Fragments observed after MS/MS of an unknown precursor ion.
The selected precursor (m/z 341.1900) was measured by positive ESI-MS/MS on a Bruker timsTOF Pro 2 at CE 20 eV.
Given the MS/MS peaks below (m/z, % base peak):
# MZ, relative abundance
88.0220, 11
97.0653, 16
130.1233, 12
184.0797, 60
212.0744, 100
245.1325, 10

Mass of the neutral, [M+H]+ basis: 341.1900 - 1.0073 = 340.1827 Da
41 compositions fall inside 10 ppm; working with C17H28N2O3S (+1.9 ppm; RDBE 5).
Product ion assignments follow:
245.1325 C11H21N2O2S+, loss of C6H8O
212.0744 C10H14NO2S+, loss of C7H15NO
184.0797 C9H14NOS+, loss of C8H15NO2
130.1233 C7H16NO+, loss of C10H13NO2S
97.0653 C6H9O+, loss of C11H20N2O2S
88.0220 C3H6NS+, loss of C14H23NO3
Fragment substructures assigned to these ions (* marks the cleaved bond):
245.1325 *N1CSCC1C(=O)N1CCC(OCC)CC1
212.0744 *C(=O)C1CSCN1C(=O)C1CCCC1
184.0797 *C1CSCN1C(=O)C1CCCC1
130.1233 *N1CCC(OCC)CC1
The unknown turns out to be 1-(3-cyclopentanecarbonyl-1,3-thiazolidine-4-carbonyl)-4-ethoxypiperidine; its formula is C17H28N2O3S and its SMILES is CCOC1CCN(C(=O)C2CSCN2C(=O)C2CCCC2)CC1.
